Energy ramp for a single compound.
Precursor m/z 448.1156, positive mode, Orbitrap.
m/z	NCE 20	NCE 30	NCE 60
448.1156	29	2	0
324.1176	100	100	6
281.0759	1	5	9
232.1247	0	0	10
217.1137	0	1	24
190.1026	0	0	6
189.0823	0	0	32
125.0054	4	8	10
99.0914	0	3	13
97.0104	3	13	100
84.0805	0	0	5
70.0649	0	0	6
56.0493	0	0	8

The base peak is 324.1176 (C15H19FN3O2S+) when the collision energy is low and 97.0104 (C5H5S+) when it is high.
Q: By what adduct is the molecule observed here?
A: [M+H]+
Q: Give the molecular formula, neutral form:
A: C21H22FN3O3S2
Q: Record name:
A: 1-{4-[5-(4-FLUOROPHENYL)-4-METHYL-1,1-DIOXIDO-3-ISOTHIAZOLYL]-1,4-DIAZEPAN-1-YL}-2-(3-THIENYL)ETHANONE
Q: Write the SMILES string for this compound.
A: CC1=C(c2ccc(F)cc2)S(=O)(=O)N=C1N1CCCN(C(=O)Cc2ccsc2)CC1
